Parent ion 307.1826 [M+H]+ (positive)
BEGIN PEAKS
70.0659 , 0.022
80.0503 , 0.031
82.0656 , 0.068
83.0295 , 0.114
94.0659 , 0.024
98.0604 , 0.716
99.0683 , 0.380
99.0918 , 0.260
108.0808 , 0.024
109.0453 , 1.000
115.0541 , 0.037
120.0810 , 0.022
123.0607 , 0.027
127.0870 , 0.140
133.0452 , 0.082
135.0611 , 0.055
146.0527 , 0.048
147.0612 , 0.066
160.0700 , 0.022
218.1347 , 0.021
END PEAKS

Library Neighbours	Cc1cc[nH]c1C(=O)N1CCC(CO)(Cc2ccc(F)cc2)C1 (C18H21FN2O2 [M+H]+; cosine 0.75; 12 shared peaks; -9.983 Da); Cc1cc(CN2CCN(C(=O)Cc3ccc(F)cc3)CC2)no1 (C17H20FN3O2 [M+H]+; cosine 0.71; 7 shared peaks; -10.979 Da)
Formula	C17H23FN2O2
Smiles	c1cc(F)cc(CC2(O)CCN(C3CCN(C)C3=O)CC2)c1
Instrument	Bruker timsTOF Pro 2
Collision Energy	60 eV
Ccs	174.7
